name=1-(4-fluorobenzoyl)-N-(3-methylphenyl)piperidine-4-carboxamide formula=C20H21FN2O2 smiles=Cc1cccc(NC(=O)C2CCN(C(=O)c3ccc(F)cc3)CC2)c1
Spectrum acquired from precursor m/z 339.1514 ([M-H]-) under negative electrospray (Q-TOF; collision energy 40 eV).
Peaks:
93.0346 46 C6H5O-
95.0307 578 C6H4F-
106.0665 999 C7H8N-
120.0245 33 C7H3FN-
138.0358 652 C7H5FNO-
186.0727 22 C12H9FN-
188.0888 42 C12H11FN-
188.1065 24 C12H14NO-
200.1079 98 C13H14NO-
204.0831 111 C12H11FNO-
206.0989 218 C12H13FNO-
232.0767 55
CCS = 190.8
